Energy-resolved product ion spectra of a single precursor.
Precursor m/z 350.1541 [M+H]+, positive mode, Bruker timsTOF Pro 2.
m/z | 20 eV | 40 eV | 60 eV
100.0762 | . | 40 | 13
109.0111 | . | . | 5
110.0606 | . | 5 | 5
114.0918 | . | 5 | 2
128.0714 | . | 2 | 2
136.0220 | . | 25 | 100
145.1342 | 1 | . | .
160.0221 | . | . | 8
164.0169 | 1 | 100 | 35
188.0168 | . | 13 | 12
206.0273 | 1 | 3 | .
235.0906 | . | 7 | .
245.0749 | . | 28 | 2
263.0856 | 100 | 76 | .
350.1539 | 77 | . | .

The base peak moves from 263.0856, C13H15N2O2S+, at the lowest energy to 136.0220, C7H6NS+, at the highest.
FRAGMENTS	263.0856 C13H15N2O2S+; 245.0749 C13H13N2OS+; 188.0168 C10H6NOS+; 164.0169 C8H6NOS+; 136.0220 C7H6NS+; 100.0762 C5H10NO+
FORMULA	C17H23N3O3S
SMILES	CN(CCN1CCOCC1)C(=O)CC1Sc2ccccc2NC1=O
